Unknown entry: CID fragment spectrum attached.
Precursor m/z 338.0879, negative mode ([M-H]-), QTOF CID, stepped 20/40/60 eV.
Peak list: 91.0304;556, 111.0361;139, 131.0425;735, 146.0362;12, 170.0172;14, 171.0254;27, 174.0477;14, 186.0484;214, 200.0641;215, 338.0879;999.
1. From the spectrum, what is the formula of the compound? C16H16ClF2N3O
2. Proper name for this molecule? 3-(difluoromethyl)-1-methyl-N-[(1r,3r)-3-(2-chlorophenyl)cyclobutyl]-1H-pyrazole-4-carboxamide
3. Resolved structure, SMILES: N(C(=O)c1cn(C)nc1C(F)F)C1CC(c2ccccc2Cl)C1
